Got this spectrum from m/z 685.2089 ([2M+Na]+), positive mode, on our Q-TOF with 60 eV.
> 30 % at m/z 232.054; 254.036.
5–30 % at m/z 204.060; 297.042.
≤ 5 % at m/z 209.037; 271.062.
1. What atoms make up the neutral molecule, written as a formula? C15H17N5O2S
2. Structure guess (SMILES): CC(Sc1nncn1-c1ccccc1)C(=O)NC(=O)NC1CC1
